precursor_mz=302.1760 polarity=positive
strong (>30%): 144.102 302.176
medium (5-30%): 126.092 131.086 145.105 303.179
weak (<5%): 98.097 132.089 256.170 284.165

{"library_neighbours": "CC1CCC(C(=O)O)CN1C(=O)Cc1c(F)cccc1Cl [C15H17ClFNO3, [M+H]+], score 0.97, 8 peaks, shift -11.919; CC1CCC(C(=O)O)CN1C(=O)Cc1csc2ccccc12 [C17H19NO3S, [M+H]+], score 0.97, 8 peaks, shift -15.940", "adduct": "[M+H]+", "candidate_formulas": "C13H26F3NOS (0.0 ppm), C8H24FN7O2S (-3.0 ppm), C18H23NO3 (+3.1 ppm), C16H20FN5 (-5.1 ppm), C13H21F2N5O (-8.9 ppm); 17 CHNOPSFCl formulas within 10 ppm", "formula": "C18H23NO3", "precursor_ion": "C18H24NO3+", "smiles": "CC1CCC(C(=O)O)CN1C(=O)Cc1ccc2c(c1)CCC2", "name": "1-[2-(2,3-dihydro-1H-inden-5-yl)acetyl]-6-methylpiperidine-3-carboxylic acid", "instrument": "Bruker timsTOF Pro 2", "collision_energy": "20 eV", "ccs": "176.7"}
